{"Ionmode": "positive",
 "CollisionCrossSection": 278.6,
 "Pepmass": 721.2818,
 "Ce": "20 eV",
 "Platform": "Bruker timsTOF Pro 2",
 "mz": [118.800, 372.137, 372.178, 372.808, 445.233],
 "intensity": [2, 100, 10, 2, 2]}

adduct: [2M+Na]+
formula: C17H23N3O3S
